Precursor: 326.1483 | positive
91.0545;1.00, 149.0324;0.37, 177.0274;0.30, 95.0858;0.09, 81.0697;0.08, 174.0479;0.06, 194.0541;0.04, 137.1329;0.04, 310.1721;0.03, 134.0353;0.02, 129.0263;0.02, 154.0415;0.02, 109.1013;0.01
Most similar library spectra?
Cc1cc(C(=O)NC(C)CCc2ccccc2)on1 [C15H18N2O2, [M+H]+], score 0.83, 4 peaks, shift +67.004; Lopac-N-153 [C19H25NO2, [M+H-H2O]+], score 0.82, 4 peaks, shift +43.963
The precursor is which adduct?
[M+H]+
Molecular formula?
C16H18F3N3O
Identify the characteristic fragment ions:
91.0545 = benzyl/tropylium
Enter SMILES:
CC(CCc1ccccc1)NC(=O)Cn1ccc(C(F)(F)F)n1
Molecule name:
N-(4-phenylbutan-2-yl)-2-[3-(trifluoromethyl)-1H-pyrazol-1-yl]acetamide
Instrument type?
Bruker timsTOF Pro 2
Energy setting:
40 eV
CCS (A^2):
170.5
